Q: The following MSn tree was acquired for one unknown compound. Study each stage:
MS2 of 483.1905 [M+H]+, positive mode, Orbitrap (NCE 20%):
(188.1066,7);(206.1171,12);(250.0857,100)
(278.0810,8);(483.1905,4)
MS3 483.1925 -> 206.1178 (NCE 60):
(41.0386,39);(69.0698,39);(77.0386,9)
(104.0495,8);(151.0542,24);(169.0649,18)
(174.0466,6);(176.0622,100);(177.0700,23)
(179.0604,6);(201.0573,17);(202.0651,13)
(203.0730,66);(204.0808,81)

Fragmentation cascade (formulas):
C29H27N2O5+ -(C17H11NO3)-> C12H16NO2+
1. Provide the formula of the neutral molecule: C29H26N2O5
2. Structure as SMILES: c1cccc(N2CC(C)(C)C(OC(=O)C(Cc3ccccc3)N3C(=O)c4ccccc4C3=O)C2=O)c1
